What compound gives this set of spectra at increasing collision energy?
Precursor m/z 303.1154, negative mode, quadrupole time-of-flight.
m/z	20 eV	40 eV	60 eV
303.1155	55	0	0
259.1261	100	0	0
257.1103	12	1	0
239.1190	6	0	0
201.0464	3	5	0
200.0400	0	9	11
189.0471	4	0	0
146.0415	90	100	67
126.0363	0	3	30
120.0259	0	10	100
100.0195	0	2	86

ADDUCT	[M-H]-
FRAGMENTS	259.1261 C15H16FN2O-; 257.1103 C15H14FN2O-; 200.0400 C11H5FN2O-; 146.0415 C9H5FN-
FORMULA	C16H17FN2O3
SMILES	CC(C)CC(NC(=O)c1ccc(F)c2ccncc12)C(=O)O
NAME	2-[(5-fluoroisoquinolin-8-yl)formamido]-4-methylpentanoic acid
